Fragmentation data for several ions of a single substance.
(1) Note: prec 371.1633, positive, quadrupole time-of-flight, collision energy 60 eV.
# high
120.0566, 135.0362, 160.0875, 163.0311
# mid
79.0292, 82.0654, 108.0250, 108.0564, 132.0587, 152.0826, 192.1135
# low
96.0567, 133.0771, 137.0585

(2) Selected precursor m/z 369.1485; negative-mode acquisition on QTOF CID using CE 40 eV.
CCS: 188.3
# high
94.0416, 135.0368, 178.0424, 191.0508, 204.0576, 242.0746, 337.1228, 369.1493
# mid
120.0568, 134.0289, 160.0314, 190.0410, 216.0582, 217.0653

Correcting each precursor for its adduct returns 370.1560 from 371.1633 as [M+H]+; 370.1558 from 369.1485 as [M-H]-.
1. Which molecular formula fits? C18H19FN6O2
2. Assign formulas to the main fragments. from the [M-H]- precursor, 337.1228 C17H14FN6O-; 242.0746 C13H9FN3O-; 204.0576 C10H7FN3O-; 178.0424 C8H5FN3O-; 135.0368 C7H4FN2-
3. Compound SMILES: COC1CC(CNC(=O)c2cc(F)cc3[nH]cnc23)N(c2ccncn2)C1
